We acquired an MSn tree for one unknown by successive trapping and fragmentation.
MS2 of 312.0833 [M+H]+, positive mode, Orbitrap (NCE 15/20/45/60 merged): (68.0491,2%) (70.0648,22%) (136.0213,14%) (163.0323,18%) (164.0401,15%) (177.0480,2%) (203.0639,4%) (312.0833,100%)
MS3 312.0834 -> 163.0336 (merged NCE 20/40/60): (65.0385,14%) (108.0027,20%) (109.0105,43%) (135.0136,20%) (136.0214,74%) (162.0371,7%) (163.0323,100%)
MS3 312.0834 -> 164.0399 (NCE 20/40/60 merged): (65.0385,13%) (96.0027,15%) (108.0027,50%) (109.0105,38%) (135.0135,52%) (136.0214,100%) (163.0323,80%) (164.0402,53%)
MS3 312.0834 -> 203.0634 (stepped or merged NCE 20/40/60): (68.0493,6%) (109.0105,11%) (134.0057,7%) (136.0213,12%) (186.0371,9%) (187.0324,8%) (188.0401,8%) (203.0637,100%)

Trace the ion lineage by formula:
C13H18N3O2S2+ -(C5H11NO2S)-> C8H7N2S+
C13H18N3O2S2+ -(C5H10NO2S)-> C8H8N2S+
C13H18N3O2S2+ -(C2H7NO2S)-> C11H11N2S+
{"formula": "C13H17N3O2S2", "smiles": "CN(C1CCN(c2nc3ccccc3s2)C1)S(C)(=O)=O"}
